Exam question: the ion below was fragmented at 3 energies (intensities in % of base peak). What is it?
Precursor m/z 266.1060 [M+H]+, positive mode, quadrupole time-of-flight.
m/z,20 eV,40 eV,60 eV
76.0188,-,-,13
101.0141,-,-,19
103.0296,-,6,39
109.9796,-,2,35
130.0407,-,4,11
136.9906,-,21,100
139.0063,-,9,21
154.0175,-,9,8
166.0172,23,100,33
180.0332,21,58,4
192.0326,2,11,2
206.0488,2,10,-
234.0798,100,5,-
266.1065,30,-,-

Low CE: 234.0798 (C12H13ClN3+) most intense. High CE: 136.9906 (C6H2ClN2+) most intense.
{"fragments": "234.0798 C12H13ClN3+, 192.0326 C9H7ClN3+, 180.0332 C8H7ClN3+, 166.0172 C7H5ClN3+, 139.0063 C6H4ClN2+, 136.9906 C6H2ClN2+, 130.0407 C7H4N3+, 109.9796 C5HClN+", "formula": "C13H16ClN3O", "smiles": "COCC1CCN(c2ncc(C#N)cc2Cl)CC1"}
